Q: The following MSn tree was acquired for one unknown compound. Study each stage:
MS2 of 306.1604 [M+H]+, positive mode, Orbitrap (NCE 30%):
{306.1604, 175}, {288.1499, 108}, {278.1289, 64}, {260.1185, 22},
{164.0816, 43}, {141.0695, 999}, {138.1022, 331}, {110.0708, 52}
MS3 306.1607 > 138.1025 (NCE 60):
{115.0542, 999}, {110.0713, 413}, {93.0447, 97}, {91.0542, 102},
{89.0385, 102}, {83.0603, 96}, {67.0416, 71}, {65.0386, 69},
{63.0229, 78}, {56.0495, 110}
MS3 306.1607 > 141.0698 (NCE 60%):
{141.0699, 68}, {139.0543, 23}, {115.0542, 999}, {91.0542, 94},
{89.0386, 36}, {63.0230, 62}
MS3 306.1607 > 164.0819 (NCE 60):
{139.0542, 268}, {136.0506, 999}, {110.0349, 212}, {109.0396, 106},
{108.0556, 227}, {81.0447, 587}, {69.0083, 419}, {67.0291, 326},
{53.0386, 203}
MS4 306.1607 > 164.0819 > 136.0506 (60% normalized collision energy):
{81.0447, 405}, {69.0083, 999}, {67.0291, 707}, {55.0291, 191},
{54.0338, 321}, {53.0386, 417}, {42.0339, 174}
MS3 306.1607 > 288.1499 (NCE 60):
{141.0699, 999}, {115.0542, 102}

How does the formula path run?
C19H20N3O+ -(C12H8O)-> C7H12N3+
C19H20N3O+ -(C8H11N3O)-> C11H9+
C19H20N3O+ -(C11H10)-> C8H10N3O+ -(C2H4)-> C6H6N3O+
C19H20N3O+ -(H2O)-> C19H18N3+
FORMULA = C19H19N3O
SMILES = O=C(Cc1ccc2ccccc2c1)Nc1cc(C2CCC2)[nH]n1
NAME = CDK5 inhibitor 20-223
